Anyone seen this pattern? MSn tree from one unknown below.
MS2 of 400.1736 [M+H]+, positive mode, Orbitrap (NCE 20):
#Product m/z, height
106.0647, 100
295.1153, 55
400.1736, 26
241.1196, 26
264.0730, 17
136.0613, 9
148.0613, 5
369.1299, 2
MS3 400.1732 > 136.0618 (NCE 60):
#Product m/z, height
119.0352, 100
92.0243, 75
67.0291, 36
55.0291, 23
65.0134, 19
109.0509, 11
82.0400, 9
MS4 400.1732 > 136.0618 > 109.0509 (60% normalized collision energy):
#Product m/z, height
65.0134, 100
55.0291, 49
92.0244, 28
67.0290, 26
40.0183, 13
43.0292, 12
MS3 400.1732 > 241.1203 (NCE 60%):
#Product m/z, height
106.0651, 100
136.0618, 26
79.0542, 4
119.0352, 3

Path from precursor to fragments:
C18H22N7O4+ -(C13H16N2O4)-> C5H6N5+ -(CHN)-> C4H5N4+
C18H22N7O4+ -(C6H9NO4)-> C12H13N6+
formula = C18H21N7O4
class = Nucleosides, nucleotides, and analogues / Purine nucleosides
smiles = CNC(=O)C1OC(n2cnc3c(NCc4ccc(N)cc4)ncnc32)C(O)C1O
name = Ab-meca
